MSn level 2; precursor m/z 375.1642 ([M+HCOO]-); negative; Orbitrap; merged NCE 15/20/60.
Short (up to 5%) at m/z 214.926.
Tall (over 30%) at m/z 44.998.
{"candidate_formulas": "C15H29F3S2 (-0.8 ppm), C12H28ClFN4OS (+1.1 ppm), C15H21F3N4O (-2.3 ppm); 20 CHNOPSFCl formulas within 5 ppm", "formula": "C15H21F3N4O", "smiles": "CN(Cc1nnc2n1CC(C(F)(F)F)CC2)C(=O)C1CC1(C)C"}
